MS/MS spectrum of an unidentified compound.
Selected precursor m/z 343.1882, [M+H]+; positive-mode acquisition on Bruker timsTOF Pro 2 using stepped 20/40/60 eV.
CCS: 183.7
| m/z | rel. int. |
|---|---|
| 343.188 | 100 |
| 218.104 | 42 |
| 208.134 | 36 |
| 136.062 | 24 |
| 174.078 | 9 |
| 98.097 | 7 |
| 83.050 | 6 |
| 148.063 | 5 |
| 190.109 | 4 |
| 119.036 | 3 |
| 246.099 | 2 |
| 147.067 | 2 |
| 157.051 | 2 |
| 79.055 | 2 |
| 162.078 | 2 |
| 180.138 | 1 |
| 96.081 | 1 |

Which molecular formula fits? C17H22N6O2
Structure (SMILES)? Nc1ncnc2c1ncn2CC1CCC(C(=O)N(C2CC2)C2CC2)O1
Compound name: rac-(2R,5S)-5-[(6-amino-9H-purin-9-yl)methyl]-N,N-dicyclopropyloxolane-2-carboxamide
